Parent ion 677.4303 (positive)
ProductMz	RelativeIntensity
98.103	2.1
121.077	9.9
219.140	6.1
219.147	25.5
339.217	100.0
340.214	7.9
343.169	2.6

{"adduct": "[2M+H]+", "formula": "C20H26N4O", "fragments": "339.217 C20H27N4O+, 121.077 C7H9N2+", "smiles": "CC1(c2ccccc2)CCCN(C(=O)NC2CCCc3cn[nH]c32)C1", "instrument": "Bruker timsTOF Pro 2", "collision_energy": "40 eV", "ccs": "254.2"}
